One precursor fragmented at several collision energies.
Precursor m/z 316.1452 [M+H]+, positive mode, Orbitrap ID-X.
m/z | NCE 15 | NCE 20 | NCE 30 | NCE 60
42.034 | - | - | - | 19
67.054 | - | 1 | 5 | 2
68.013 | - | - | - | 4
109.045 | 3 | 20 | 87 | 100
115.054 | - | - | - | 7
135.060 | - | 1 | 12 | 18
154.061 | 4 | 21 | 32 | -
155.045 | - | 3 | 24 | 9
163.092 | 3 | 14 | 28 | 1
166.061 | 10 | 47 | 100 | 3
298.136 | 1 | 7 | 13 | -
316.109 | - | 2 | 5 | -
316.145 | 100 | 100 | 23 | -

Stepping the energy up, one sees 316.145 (C17H19FN3O2+) lose its lead to 109.045 (C7H6F+).
Fragments: 298.136 C17H17FN3O+; 166.061 C7H8N3O2+; 163.092 C11H12F+; 154.061 C6H8N3O2+; 135.060 C9H8F+; 109.045 C7H6F+; 42.034 C2H4N+
Formula: C17H18FN3O2
Smiles: COc1cc(C(=O)N2CCCC2Cc2ccc(F)cc2)ncn1
